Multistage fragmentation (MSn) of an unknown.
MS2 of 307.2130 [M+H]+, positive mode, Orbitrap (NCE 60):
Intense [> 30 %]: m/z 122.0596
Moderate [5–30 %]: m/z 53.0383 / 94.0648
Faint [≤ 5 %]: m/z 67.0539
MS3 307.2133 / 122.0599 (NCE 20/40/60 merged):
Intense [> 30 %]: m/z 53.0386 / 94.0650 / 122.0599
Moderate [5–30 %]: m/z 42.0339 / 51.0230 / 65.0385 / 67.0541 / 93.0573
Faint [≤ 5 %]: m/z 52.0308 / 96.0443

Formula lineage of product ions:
C16H27N4O2+, minus C9H19N3O gives C7H8NO+
{"formula": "C16H26N4O2", "smiles": "C(C)(C)(C)NC(=O)N1CCN(Cc2ccc(OC)nc2)CC1", "name": "N-TERT-BUTYL-4-[(6-METHOXYPYRIDIN-3-YL)METHYL]PIPERAZINE-1-CARBOXAMIDE"}
